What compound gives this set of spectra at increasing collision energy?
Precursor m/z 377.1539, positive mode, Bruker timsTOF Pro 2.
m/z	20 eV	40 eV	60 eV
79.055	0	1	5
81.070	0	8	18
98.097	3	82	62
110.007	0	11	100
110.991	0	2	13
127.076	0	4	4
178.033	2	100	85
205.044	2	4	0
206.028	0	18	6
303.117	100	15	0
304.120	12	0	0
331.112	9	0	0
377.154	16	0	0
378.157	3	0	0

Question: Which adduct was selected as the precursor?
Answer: [M+H]+
Question: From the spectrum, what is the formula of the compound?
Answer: C19H24N2O4S
Question: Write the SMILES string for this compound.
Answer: CCOC(=O)C1(NC(=O)Cc2nc(-c3cccs3)oc2C)CCCCC1
